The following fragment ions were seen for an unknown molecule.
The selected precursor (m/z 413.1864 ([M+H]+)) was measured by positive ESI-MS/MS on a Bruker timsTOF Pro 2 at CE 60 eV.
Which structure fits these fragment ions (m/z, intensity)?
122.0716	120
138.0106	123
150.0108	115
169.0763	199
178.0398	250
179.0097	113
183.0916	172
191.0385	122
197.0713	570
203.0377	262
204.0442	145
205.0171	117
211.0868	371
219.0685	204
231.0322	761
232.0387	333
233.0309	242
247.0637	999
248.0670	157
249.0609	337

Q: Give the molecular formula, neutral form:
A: C21H25ClN6O
Q: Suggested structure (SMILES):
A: CC(C)c1c(C(=O)NCc2nnc(C3CCC3)n2C)cnn1-c1ccc(Cl)cc1
